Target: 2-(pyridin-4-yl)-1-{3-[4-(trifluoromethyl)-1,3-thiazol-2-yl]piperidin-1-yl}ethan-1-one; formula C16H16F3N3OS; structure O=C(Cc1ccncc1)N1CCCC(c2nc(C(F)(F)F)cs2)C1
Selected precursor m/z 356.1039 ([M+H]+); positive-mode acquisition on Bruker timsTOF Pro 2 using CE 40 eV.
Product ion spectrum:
strong (>30%): 120.045 [C7H6NO+]
medium (5-30%): 237.068 [C9H12F3N2S+] 220.041 [C9H9F3NS+] 208.041 [C8H9F3NS+] 92.050
weak (<5%): 263.047 [C10H10F3N2OS+] 246.021 [C10H7F3NOS+] 200.034 [C9H8F2NS+]
Ion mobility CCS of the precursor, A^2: 176.9
